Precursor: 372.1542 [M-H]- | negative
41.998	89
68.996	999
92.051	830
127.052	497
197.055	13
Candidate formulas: C17H22F3N3O3 (+0.4 ppm), C11H24FN5O8 (+1.6 ppm), C14H23F4N3O4 (-2.7 ppm), C13H24N7O4P (-3.4 ppm), C22H28ClNS (-4.3 ppm); 39 CHNOPSFCl formulas within 5 ppm. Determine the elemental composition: C17H22F3N3O3. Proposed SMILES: CC(C)(NC(=O)C(F)(F)F)C(=O)N1CCC(O)(Cc2ccccn2)CC1. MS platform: Orbitrap ID-X. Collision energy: 60% (normalized).
